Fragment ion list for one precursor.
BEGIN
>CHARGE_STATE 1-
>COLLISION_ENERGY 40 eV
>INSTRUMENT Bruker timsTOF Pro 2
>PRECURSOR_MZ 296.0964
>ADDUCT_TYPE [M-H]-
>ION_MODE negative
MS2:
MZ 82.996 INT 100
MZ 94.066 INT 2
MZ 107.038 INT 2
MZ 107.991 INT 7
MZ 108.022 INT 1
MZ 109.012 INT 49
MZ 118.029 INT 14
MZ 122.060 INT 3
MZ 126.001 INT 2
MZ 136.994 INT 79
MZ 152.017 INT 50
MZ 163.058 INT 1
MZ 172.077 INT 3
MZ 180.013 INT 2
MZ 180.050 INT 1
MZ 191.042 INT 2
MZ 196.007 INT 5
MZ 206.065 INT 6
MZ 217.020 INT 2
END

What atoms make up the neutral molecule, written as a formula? C14H19NO4S
Name: 3-ethoxy-2,2-dimethyl-1-(thiophene-3-amido)cyclobutane-1-carboxylic acid
Tentative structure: CCOC1CC(NC(=O)c2ccsc2)(C(=O)O)C1(C)C
